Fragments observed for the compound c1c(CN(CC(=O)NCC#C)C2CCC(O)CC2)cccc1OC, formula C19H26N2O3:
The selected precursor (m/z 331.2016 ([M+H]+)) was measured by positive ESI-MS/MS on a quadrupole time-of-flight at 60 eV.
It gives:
<pre>
77.0399 | 18 C6H5+
78.0474 | 13 C6H6+
81.0712 | 2 C6H9+
91.0552 | 74 C7H7+
106.0420 | 10 C7H6O+
121.0655 | 100 C8H9O+
</pre>
